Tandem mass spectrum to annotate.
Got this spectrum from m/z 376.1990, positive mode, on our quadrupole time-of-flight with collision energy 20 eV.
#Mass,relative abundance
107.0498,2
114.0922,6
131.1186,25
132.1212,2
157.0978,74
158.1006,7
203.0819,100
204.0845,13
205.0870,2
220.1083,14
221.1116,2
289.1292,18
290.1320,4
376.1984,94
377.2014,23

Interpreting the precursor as [M+H]+ gives M = 376.1990 - 1.0073, i.e. 375.1917 Da.
Even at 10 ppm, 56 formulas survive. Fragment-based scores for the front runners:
C18H25N5O4 +2.8 ppm, 88%
C16H27F2N5OS +3.4 ppm, 65%
C16H22FN9O -3.8 ppm, 66%
A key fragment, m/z 157.0978, matches C7H13N2O2+ derived from C18H25N5O4 and has no counterpart in C16H22FN9O.
We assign C18H25N5O4, which fits the MS/MS peaks best (+2.8 ppm; RDBE = 9).
Reading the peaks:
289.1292 C14H17N4O3+, loss of morpholine (C4H9NO)
220.1083 C11H14N3O2+, loss of C7H12N2O2
203.0819 C11H11N2O2+, loss of C7H15N3O2
157.0978 C7H13N2O2+, loss of C11H13N3O2
131.1186 C6H15N2O+, loss of C12H11N3O3
These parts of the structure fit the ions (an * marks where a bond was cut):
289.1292 *CCNC(=O)NC(c1noc(C)n1)c1ccccc1OC
220.1083 *NC(c1noc(C)n1)c1ccccc1OC
203.0819 *C(c1noc(C)n1)c1ccccc1OC
157.0978 *C(=O)NCCN1CCOCC1
Assigned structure COc1ccccc1C(NC(=O)NCCN1CCOCC1)c1noc(C)n1; molecular formula C18H25N5O4.
